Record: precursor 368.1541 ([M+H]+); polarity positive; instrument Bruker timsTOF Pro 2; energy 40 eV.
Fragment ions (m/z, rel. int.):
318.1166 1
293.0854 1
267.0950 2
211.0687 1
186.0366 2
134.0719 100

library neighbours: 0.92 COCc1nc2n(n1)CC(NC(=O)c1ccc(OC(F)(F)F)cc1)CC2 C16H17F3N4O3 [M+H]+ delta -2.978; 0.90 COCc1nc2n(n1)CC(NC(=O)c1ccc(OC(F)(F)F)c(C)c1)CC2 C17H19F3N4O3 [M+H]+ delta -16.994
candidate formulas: C16H19F2N5O3 (+3.3 ppm), C10H22ClN9O4 (-4.1 ppm), C12H25ClF3N3O4 (-4.8 ppm), C15H24ClF6N (-9.1 ppm); 74 CHNOPSFCl formulas within 10 ppm
formula: C16H19F2N5O3
precursor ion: C16H20F2N5O3+
smiles: COCc1nc2n(n1)CC(NC(=O)c1ccnc(OCC(F)F)c1)CC2
